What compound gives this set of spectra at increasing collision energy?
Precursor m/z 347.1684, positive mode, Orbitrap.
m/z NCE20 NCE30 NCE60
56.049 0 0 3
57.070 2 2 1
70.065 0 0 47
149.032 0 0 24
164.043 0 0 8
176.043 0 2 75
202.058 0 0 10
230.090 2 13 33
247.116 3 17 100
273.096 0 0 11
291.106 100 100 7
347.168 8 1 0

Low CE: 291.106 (C11H14F3N4O2+) most intense. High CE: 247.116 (C10H14F3N4+) most intense.
1. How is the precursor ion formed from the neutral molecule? [M+H]+
2. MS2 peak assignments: 291.106 C11H14F3N4O2+, 273.096 C11H12F3N4O+, 247.116 C10H14F3N4+, 230.090 C10H11F3N3+, 176.043 C6H5F3N3+, 149.032 C5H4F3N2+, 70.065 C4H8N+
3. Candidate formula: C15H21F3N4O2
4. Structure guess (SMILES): N(C(=O)OC(C)(C)C)C1CCN(c2cc(C(F)(F)F)ncn2)CC1
